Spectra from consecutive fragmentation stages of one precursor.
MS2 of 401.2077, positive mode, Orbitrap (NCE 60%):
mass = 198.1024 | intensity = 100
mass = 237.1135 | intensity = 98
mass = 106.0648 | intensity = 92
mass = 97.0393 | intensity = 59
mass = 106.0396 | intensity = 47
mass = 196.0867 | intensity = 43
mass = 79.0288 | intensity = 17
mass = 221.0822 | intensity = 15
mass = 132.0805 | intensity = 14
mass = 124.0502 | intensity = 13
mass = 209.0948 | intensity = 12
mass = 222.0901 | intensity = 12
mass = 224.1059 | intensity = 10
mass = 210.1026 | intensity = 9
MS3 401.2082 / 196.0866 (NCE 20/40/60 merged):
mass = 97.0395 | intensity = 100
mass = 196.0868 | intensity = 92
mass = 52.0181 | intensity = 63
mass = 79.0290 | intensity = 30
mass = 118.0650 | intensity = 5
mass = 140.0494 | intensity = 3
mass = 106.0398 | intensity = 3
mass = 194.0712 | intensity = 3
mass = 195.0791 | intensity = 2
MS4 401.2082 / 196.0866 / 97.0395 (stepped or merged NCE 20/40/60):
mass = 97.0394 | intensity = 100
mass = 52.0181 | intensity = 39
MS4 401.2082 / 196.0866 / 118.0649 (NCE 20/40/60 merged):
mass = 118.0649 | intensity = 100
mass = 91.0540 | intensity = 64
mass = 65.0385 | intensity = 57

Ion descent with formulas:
C23H25N6O+, minus C11H15N3O gives C12H10N3+
ADDUCT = [M+H]+
FORMULA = C23H24N6O
SMILES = Cc1ccc(-c2nc3cnccn3c2NCCC(=O)NC(C)c2ccccn2)cc1
